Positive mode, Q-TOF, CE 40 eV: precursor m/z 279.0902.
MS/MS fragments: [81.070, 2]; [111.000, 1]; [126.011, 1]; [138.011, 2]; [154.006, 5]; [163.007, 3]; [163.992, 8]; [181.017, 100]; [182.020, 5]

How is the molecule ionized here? [M+H]+
Chemical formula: C14H15ClN2O2
Proposed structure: O=c1c2ccc(Cl)cc2ncn1CC1(O)CCCC1
